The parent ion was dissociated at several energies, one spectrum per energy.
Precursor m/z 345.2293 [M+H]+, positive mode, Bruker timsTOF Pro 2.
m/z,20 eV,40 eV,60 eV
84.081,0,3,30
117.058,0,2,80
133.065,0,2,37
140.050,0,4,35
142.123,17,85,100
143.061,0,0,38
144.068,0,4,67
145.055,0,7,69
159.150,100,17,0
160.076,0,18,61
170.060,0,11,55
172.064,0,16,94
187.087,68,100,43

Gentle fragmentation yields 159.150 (C8H19N2O+) as the main ion, while stronger fragmentation makes 142.123 (C8H16NO+) the main ion.
Fragments	187.087 C11H11N2O+; 172.064 C10H8N2O+; 170.060 C11H8NO+; 159.150 C8H19N2O+; 144.068 C9H8N2+; 143.061 C9H7N2+; 142.123 C8H16NO+; 140.050 C10H6N+
Formula	C19H28N4O2
Smiles	c1(CNCCN2CC(C)OC(C)C2)c[nH]nc1-c1ccc(OC)cc1
